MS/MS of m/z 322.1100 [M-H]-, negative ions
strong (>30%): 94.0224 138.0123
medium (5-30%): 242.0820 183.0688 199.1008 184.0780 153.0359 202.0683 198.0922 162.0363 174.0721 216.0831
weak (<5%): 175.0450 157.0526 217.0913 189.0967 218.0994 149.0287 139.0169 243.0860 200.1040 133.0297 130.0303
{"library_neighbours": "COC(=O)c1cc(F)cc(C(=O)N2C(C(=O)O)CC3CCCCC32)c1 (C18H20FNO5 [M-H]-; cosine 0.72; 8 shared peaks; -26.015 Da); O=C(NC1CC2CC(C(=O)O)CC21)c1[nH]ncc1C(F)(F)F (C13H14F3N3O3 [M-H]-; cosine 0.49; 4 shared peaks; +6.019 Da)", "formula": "C16H18FNO5", "fragments": "242.0820 C14H12NO3-, 138.0123 C7H3FO2-, 94.0224 C6H3F-", "groups": "carboxylic acid, ester, amide, methoxy, benzene ring, piperidine, aryl fluoride", "smiles": "COC(=O)c1cc(F)cc(C(=O)N2CCCC(C)C2C(=O)O)c1", "name": "1-[3-fluoro-5-(methoxycarbonyl)benzoyl]-3-methylpiperidine-2-carboxylic acid", "instrument": "Bruker timsTOF Pro 2", "collision_energy": "60 eV", "ccs": "175.7"}
